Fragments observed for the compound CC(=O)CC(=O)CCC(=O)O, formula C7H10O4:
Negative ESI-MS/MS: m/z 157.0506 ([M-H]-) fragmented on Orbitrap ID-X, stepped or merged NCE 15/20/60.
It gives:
# Mass;abundance
41.0028;82
55.0185;35
57.0341;227
71.0498;130
95.0499;45
97.0291;30
99.0084;999
113.0605;114
115.0397;772
157.0504;205
